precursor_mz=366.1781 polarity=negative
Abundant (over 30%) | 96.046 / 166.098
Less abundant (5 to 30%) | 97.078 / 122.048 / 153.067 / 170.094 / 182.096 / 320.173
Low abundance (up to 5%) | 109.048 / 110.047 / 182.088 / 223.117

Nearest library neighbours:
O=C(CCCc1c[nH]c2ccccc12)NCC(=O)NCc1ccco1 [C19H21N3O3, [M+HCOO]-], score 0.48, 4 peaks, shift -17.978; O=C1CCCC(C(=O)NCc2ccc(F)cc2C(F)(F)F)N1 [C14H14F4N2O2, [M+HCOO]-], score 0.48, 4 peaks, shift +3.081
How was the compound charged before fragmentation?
[M+HCOO]-
Enter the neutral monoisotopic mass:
321.1801
Formula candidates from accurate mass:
C15H23N5O3 (-0.6 ppm), C14H27NO7 (+3.6 ppm), C13H28N3O4P (-5.7 ppm), C15H23F4N3 (-9.1 ppm), C11H27N7S2 (+9.2 ppm); 16 CHNOPSFCl formulas within 10 ppm
Chemical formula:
C15H23N5O3
What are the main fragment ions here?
320.173 C15H22N5O3-; 166.098 C8H12N3O-; 153.067 C7H9N2O2-; 97.078 C5H9N2-; 96.046 C5H6NO-
Name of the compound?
4-(3-methyl-1,2,4-oxadiazol-5-yl)-N-(1-methyl-6-oxopiperidin-3-yl)piperidine-1-carboxamide
Compound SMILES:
Cc1noc(C2CCN(C(=O)NC3CCC(=O)N(C)C3)CC2)n1
Instrument:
Bruker timsTOF Pro 2
Energy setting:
40 eV
CCS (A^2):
197.1
